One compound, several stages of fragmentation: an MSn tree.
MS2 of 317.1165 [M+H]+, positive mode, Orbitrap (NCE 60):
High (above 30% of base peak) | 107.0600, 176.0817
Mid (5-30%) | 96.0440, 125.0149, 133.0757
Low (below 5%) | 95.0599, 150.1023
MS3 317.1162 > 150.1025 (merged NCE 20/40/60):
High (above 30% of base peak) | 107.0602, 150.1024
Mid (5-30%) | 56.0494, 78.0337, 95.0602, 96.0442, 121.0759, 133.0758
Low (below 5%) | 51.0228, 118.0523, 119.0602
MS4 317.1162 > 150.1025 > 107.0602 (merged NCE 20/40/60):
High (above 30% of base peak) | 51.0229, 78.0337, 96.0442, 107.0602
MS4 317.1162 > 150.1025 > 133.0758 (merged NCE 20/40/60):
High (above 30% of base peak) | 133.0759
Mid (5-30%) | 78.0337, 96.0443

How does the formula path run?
C16H18ClN4O+ -(C8H6ClNO)-> C8H12N3+ -(C2H5N)-> C6H7N2+
C16H18ClN4O+ -(C8H6ClNO)-> C8H12N3+ -(H3N)-> C8H9N2+
Proposed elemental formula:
C16H17ClN4O
Candidate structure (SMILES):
O=C(NCc1ccc(Cl)cc1)NC1CN(c2ccccn2)C1
